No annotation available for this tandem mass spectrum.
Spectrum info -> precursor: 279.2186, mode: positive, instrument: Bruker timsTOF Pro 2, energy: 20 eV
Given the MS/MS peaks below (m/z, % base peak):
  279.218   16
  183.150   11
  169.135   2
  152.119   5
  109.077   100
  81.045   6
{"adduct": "[M+H]+", "formula": "C15H26N4O", "groups": "amide; tertiary amine; pyrazole", "name": "N-cyclohexyl-2-{[(1-ethyl-1H-pyrazol-5-yl)methyl](methyl)amino}acetamide", "smiles": "CCn1nccc1CN(C)CC(=O)NC1CCCCC1"}
